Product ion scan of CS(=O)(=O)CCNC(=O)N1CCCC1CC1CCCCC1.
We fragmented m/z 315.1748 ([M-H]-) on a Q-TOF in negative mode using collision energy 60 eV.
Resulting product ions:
63.964=10 78.988=7 92.998=16 93.001=100
Collision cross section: 179.6
